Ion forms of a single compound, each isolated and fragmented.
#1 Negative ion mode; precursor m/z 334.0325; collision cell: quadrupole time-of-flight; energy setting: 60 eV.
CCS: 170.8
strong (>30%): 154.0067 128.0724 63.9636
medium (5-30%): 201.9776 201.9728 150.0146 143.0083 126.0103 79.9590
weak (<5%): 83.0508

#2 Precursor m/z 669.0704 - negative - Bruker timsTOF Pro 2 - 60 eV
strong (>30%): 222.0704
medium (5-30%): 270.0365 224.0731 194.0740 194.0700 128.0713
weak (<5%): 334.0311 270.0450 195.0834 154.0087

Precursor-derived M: 335.0398 from 334.0325 as [M-H]-, 335.0388 from 669.0704 as [2M-H]-.
FORMULA: C13H15ClFNO4S
FRAGMENTS: from the [2M-H]- precursor, 270.0365 C12H13ClNO2S-; 128.0713 C6H10NO2-
SMILES: O=C(O)C1CCCN(S(=O)(=O)Cc2c(F)cccc2Cl)C1
NAME: (3R)-1-[(2-chloro-6-fluorophenyl)methanesulfonyl]piperidine-3-carboxylic acid
